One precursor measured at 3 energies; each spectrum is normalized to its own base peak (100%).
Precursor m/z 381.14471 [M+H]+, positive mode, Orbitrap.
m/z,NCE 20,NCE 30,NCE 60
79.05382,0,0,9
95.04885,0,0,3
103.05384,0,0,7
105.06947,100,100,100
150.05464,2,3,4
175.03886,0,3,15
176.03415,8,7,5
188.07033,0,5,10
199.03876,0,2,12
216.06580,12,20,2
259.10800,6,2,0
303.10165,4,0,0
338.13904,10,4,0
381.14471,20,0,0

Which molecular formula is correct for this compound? C21H20N2O5. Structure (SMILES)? CC1=C(C(=O)OCCc2ccccc2)C(c2ccc3c(c2)OCO3)NC(=O)N1.
